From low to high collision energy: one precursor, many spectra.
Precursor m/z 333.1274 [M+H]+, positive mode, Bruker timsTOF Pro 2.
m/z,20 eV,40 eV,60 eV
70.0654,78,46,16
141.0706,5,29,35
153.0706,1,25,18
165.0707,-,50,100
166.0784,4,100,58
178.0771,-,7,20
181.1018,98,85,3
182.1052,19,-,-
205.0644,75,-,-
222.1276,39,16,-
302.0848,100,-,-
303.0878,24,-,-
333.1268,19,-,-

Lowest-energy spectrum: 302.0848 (C16H16NO3S+) on top. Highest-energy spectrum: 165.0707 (C13H9+) on top.
Fragmentation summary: 302.0848 C16H16NO3S+, 222.1276 C16H16N+, 205.0644 C7H13N2O3S+, 181.1018 C14H13+, 178.0771 C6H14N2O2S+, 166.0784 C13H10+, 165.0707 C13H9+, 153.0706 C12H9+
Formula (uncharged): C17H20N2O3S
Any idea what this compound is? N-methyl-2-[2-(naphthalen-1-yl)pyrrolidin-1-yl]-2-oxoethane-1-sulfonamide
SMILES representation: CNS(=O)(=O)CC(=O)N1CCCC1c1cccc2ccccc12
